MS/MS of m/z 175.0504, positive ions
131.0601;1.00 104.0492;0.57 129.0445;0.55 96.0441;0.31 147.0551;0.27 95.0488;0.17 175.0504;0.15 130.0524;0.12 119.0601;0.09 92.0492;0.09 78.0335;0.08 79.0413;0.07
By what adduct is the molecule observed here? [M+H]+
Which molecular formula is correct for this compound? C9H6N2O2
Fragmentation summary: 147.0551 C8H7N2O+, 131.0601 C8H7N2+, 130.0524 C8H6N2+, 129.0445 C8H5N2+
Functional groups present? carboxylic acid; pyridine
Can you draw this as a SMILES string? O=C(O)c1cnc2cnccc2c1
Title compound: 1,7-NAPHTHYRIDINE-3-CARBOXYLIC ACID
Instrument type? Orbitrap ID-X
Energy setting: NCE 60
